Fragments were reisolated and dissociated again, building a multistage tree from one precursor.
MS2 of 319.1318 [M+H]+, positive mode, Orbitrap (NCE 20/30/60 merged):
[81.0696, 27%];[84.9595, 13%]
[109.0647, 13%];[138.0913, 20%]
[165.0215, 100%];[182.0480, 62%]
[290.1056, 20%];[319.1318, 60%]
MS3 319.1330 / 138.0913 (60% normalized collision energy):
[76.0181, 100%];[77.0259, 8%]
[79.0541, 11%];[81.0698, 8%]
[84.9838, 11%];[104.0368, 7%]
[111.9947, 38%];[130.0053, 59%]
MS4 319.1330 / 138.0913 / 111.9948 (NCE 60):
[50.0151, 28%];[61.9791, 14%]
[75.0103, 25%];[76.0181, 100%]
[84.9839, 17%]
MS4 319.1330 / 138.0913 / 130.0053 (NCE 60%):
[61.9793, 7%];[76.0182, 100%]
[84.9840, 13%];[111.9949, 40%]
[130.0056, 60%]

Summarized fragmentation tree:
C16H20ClN4O+, minus C8H8ClN3 gives C8H12NO+
FORMULA: C16H19ClN4O
SMILES: N(Cc1cn2cc(Cl)ccc2n1)C(=O)C1CC12CCNCC2
NAME: N-({6-chloroimidazo[1,2-a]pyridin-2-yl}methyl)-6-azaspiro[2.5]octane-1-carboxamide
